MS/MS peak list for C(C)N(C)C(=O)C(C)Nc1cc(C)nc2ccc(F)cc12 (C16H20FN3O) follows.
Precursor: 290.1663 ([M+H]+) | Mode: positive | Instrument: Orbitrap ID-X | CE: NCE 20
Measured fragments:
72.0805 ... 0.03 | 203.0978 ... 0.16 | 290.1663 ... 1.00
